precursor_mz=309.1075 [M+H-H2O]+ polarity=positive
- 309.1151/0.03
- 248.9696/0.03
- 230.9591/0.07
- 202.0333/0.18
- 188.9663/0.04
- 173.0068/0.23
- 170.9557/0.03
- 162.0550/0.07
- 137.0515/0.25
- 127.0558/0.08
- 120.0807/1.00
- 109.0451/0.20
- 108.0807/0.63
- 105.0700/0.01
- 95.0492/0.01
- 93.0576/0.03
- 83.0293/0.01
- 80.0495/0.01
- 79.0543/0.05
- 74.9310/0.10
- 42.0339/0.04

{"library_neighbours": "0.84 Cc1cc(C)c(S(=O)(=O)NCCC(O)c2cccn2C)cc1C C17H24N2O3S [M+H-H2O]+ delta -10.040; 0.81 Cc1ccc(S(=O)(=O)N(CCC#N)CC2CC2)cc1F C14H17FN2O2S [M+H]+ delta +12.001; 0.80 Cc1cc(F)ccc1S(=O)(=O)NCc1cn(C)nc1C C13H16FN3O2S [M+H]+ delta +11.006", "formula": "C15H19FN2O3S", "smiles": "O=S(=O)(NCCC(O)c1cccn1C)c1ccc(F)c(C)c1", "instrument": "Orbitrap ID-X", "collision_energy": "stepped or merged NCE 15/20/60"}
